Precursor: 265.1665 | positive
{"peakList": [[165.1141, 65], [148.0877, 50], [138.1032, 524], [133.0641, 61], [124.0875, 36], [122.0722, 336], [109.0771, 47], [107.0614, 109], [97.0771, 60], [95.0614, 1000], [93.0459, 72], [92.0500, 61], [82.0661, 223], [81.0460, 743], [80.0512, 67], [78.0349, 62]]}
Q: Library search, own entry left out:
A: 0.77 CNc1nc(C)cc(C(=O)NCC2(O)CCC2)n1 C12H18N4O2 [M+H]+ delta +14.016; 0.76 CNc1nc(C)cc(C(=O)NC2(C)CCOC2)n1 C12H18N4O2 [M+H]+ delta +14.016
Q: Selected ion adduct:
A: [M+H]+
Q: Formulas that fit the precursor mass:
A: C13H20N4O2 (+2.3 ppm), C11H25N2O3P (-4.0 ppm), C8H21ClN8 (+5.5 ppm); 7 CHNOPSFCl formulas within 10 ppm
Q: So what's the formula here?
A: C13H20N4O2
Q: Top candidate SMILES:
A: CNc1nc(C)cc(C(=O)NC2CCC2COC)n1
Q: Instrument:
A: Bruker timsTOF Pro 2
Q: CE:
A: 60 eV
Q: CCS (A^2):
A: 167.6
